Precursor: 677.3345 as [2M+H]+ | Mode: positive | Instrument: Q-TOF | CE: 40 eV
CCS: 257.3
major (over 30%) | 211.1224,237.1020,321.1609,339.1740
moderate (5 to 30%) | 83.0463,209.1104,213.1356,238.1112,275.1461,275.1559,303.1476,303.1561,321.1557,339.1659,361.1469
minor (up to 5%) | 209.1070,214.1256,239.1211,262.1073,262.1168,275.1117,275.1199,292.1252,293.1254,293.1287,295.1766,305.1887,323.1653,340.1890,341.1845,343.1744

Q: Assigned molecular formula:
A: C20H22N2O3
Q: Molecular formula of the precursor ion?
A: C40H45N4O6+
Q: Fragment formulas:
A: 321.1609 C20H21N2O2+, 303.1476 C20H19N2O+, 275.1559 C19H19N2+, 237.1020 C15H13N2O+, 211.1224 C14H15N2+
Q: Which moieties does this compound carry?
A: amide; alcohol; benzene ring; indole
Q: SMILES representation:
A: n1(CC)c2ccccc2c2cc(NC(=O)C(O)C3(O)CCC3)ccc21
